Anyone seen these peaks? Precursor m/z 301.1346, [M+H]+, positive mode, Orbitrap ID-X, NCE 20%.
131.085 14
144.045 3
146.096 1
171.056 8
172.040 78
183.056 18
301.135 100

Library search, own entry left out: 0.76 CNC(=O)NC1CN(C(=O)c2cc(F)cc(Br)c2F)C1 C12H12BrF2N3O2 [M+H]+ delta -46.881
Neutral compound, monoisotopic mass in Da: 300.1274
What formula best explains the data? C17H17FN2O2
Determine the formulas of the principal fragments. 183.056 C8H8FN2O2+; 171.056 C7H8FN2O2+; 131.085 C10H11+
Any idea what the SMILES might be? COc1cnc(C(=O)N2CCC(c3ccccc3)C2)c(F)c1
Annotated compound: 3-fluoro-5-methoxy-2-(3-phenylpyrrolidine-1-carbonyl)pyridine
